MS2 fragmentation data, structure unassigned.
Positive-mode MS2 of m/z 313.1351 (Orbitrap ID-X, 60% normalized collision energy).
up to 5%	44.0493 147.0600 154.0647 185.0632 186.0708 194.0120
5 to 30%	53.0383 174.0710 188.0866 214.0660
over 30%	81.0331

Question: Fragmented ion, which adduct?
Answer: [M+H]+
Question: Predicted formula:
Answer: C18H17FN2O2
Question: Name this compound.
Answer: 2-[1-(4-FLUOROPHENYL)-1H-PYRROL-2-YL]-N-[(FURAN-2-YL)METHYL]-N-METHYLACETAMIDE
Question: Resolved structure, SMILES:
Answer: CN(Cc1ccco1)C(=O)Cc1cccn1-c1ccc(F)cc1
